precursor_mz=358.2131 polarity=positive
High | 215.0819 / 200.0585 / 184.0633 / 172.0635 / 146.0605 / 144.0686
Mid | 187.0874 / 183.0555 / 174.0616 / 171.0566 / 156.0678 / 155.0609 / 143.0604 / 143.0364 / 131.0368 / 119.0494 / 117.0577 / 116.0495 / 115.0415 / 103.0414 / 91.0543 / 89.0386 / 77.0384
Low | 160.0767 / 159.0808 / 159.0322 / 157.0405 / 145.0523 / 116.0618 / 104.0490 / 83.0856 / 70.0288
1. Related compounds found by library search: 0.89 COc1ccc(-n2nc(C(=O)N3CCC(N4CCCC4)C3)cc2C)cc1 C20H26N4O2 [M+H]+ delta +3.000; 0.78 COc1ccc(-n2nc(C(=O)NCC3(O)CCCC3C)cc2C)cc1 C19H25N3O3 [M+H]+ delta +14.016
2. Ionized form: [M+H]+
3. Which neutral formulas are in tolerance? C20H27N3O3 (+1.6 ppm), C18H24FN7 (-5.3 ppm), C15H25F2N7O (-8.5 ppm); 41 CHNOPSFCl formulas within 10 ppm
4. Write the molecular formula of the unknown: C20H27N3O3
5. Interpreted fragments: 215.0819 C12H11N2O2+; 200.0585 C11H8N2O2+; 184.0633 C11H8N2O+; 172.0635 C10H8N2O+; 144.0686 C9H8N2+
6. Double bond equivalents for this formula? 9
7. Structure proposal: COc1ccc(-n2nc(C(=O)N3CCOC(C(C)(C)C)C3)cc2C)cc1
8. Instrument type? Bruker timsTOF Pro 2
9. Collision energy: 60 eV
10. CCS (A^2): 190.0
